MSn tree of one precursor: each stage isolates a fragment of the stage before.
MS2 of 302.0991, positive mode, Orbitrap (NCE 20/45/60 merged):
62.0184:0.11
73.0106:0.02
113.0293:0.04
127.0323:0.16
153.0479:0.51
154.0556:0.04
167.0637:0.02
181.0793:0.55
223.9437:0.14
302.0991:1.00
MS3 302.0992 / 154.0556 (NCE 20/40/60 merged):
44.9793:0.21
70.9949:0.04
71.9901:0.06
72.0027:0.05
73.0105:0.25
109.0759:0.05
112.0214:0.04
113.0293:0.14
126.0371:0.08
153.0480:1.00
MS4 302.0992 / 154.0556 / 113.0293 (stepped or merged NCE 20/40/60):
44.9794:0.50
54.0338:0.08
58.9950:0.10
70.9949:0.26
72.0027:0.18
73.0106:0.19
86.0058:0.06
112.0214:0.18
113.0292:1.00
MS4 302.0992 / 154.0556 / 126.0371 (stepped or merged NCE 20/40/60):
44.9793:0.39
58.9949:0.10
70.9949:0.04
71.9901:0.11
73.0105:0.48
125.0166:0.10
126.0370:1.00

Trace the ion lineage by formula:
C12H20N3O2S2+, minus C5H10NO2S gives C7H10N2S+, minus C2H3N gives C5H7NS+
C12H20N3O2S2+, minus C5H10NO2S gives C7H10N2S+, minus CH2N gives C6H8NS+
Precursor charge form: [M+H]+
MolecularFormula: C12H19N3O2S2
Assigned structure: Cc1cnc(N2CCCC(NS(=O)(=O)C3CC3)C2)s1
